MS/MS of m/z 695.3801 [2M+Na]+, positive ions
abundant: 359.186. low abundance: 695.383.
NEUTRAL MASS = 336.1950
FORMULA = C20H24N4O
INSTRUMENT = Bruker timsTOF Pro 2
COLLISION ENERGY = 20 eV
CCS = 282.3
